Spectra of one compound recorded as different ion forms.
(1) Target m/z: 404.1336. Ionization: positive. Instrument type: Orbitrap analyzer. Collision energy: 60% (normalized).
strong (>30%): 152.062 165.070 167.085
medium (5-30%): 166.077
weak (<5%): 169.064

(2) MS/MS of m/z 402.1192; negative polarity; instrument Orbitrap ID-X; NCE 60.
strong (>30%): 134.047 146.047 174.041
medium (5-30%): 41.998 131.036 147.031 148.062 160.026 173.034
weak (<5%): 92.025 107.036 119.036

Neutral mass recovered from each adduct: 403.1263 from 404.1336 as [M+H]+, 403.1265 from 402.1192 as [M-H]-.
FORMULA	C21H17N5O4
FRAGMENTS	from the [M-H]- precursor, 174.041 C7H4N5O-; 146.047 C6H4N5-; 134.047 C5H4N5-; 131.036 C6H3N4-; 41.998 CNO-
SMILES	O=C(O)Cn1cnc2c(NC(=O)OC(c3ccccc3)c3ccccc3)ncnc21
